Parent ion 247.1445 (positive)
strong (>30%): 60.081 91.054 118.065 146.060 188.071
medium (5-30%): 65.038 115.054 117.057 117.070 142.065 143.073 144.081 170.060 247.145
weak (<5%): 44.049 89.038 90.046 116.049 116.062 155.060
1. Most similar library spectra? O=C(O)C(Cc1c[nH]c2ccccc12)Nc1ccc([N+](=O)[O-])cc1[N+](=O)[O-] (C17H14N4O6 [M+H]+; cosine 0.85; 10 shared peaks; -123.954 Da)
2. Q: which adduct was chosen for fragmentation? [M]+
3. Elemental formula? C14H19N2O2+
4. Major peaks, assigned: 188.071 C11H10NO2+, 143.073 C10H9N+, 118.065 C8H8N+, 115.054 C9H7+, 60.081 C3H10N+
5. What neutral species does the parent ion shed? C3H9N (trimethylamine) to 188.071
6. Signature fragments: 60.081 = protonated trimethylamine
7. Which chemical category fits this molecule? Organic acids and derivatives > Carboxylic acids and derivatives > Amino acids, peptides, and analogues
8. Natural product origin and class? Alkaloids; Tryptophan alkaloids
9. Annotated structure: C[N+](C)(C)C(Cc1c[nH]c2ccccc12)C(=O)O
10. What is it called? Hypaphorine
11. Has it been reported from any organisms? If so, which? Erythrina suberosa, Pisolithus tinctorius, Pisolithus arhizus and 10 more
12. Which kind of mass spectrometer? Orbitrap ID-X, MSn scans merged into one pseudo-MS2
13. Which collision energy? stepped or merged NCE 15/20/40/60
